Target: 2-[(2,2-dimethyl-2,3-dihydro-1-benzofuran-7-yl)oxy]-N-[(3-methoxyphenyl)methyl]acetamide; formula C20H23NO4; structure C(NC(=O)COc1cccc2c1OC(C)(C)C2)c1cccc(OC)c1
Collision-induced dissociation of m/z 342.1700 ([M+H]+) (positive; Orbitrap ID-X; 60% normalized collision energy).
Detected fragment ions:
(121.064 100)(C8H9O+)  (91.054 27)(C7H7+)  (135.080 6)(C9H11O+)  (95.049 5)(C6H7O+)  (135.044 4)(C8H7O2+)  (149.059 3)(C9H9O2+)
